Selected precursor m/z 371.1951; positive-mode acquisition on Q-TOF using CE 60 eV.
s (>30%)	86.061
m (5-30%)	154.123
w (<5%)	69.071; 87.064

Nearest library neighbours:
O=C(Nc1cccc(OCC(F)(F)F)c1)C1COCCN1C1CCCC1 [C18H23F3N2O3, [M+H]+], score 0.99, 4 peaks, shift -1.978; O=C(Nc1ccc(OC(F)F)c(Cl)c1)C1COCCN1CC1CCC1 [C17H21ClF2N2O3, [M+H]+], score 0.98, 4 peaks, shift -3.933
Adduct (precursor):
[M+H]+
Q: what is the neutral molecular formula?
C19H25F3N2O2
Annotated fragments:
154.123 C9H16NO+, 86.061 C4H8NO+
Give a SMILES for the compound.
O=C(Nc1cccc(CCC(F)(F)F)c1)C1COCCN1C1CCCC1
Which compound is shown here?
4-cyclopentyl-N-[3-(3,3,3-trifluoropropyl)phenyl]morpholine-3-carboxamide
